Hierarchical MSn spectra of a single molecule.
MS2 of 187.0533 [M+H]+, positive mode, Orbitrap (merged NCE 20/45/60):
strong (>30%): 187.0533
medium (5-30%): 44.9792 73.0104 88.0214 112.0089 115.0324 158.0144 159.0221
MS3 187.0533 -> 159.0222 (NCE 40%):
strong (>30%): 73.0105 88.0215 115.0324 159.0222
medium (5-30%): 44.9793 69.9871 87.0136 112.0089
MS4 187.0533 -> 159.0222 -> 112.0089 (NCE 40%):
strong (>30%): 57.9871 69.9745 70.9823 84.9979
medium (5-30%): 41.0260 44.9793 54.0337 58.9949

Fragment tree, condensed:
C7H11N2O2S+ -(C2H4)-> C5H7N2O2S+ -(CH3O2)-> C4H4N2S+
1. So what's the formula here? C7H10N2O2S
2. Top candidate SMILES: c1(NCC)nc(C)c(C(=O)O)s1
